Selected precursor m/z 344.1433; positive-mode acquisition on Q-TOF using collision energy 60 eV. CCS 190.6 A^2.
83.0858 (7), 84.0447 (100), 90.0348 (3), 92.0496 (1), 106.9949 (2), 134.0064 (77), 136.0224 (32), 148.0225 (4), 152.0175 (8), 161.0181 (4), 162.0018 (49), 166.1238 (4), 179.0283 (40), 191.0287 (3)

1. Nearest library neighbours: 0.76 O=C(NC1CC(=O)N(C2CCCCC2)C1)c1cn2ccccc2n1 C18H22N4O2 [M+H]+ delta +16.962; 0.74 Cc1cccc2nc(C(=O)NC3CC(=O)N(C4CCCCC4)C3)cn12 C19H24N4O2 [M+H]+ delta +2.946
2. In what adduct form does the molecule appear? [M+H]+
3. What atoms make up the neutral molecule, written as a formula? C18H21N3O2S
4. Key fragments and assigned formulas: 179.0283 C8H7N2OS+, 166.1238 C10H16NO+, 162.0018 C8H4NOS+, 161.0181 C8H5N2S+, 136.0224 C7H6NS+, 134.0064 C7H4NS+, 84.0447 C4H6NO+, 83.0858 C6H11+
5. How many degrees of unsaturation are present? 10
6. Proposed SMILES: O=C(NC1CC(=O)N(C2CCCCC2)C1)c1cnc2ccsc2c1
